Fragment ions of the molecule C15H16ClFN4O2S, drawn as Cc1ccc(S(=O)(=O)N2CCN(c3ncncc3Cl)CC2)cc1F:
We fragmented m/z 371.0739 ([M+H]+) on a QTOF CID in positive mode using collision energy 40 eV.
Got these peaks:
371.0745 71
197.0597 36
163.0985 92
156.0330 68
149.0829 16
144.0323 34
143.0250 100
142.0174 73
136.0875 27
135.0795 16
130.0174 81
122.0720 65
